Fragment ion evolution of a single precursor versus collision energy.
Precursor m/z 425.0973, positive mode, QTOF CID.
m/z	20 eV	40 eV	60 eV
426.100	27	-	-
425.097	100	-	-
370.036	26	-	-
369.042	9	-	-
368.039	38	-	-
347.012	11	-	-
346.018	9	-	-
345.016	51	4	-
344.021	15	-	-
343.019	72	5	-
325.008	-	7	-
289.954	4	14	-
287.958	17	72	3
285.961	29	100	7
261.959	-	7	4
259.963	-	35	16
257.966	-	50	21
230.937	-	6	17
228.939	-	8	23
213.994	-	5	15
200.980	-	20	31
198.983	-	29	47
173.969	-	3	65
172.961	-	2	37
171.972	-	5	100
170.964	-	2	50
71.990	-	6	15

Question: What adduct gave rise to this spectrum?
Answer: [M+H]+
Question: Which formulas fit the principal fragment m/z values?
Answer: 368.039 C16H16Cl2N3OS+, 343.019 C13H13Cl2N4OS+, 285.961 C10H6Cl2N3OS+, 257.966 C9H6Cl2N3S+, 228.939 C8H3Cl2N2S+, 213.994 C8H6Cl2N3+, 71.990 C2H2NS+
Question: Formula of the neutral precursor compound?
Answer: C19H22Cl2N4OS
Question: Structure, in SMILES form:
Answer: O=C(CSc1nnc(-c2ccc(Cl)cc2Cl)n1C1CCCCC1)NC1CC1
